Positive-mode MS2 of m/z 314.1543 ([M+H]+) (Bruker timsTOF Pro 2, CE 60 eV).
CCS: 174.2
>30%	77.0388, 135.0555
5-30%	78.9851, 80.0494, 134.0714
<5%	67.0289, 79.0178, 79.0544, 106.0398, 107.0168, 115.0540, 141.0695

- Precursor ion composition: C14H24N3O3S+
- What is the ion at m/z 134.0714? C7H8N3+
- Elemental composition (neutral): C14H23N3O3S
- Substructure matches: amide, pyrazole
- Structure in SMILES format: O=C(NCCS(C)(=O)=O)c1cc(C2CC2)n(C(C)(C)C)n1
- Identify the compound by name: 1-tert-butyl-5-cyclopropyl-N-(2-methanesulfonylethyl)-1H-pyrazole-3-carboxamide
